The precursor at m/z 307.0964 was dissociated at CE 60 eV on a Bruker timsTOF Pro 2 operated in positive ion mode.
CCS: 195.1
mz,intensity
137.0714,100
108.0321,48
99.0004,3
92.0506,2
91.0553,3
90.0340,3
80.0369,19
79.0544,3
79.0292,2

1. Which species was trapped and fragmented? [M+H]+
2. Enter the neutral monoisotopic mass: 306.0884
3. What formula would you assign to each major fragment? 137.0714 C7H9N2O+; 80.0369 C4H4N2+
4. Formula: C14H15ClN4O2
5. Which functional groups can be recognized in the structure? amide; benzene ring; pyrazole; aryl chloride
6. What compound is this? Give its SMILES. c1(Cl)ccc(NC(=O)c2cc(CCC)n[nH]2)cc1C(N)=O
